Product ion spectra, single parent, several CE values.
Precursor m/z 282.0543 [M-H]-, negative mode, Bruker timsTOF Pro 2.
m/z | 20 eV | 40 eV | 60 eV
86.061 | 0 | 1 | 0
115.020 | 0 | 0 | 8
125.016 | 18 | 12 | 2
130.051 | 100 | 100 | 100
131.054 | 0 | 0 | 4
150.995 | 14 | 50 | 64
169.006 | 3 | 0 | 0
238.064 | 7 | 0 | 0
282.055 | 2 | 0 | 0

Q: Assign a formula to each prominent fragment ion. 150.995 C8H4ClO-, 130.051 C5H8NO3-, 125.016 C7H6Cl-. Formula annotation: C13H14ClNO4. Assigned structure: O=C(O)C1COCCN1C(=O)Cc1cccc(Cl)c1. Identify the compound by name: 4-[2-(3-chlorophenyl)acetyl]morpholine-3-carboxylic acid.
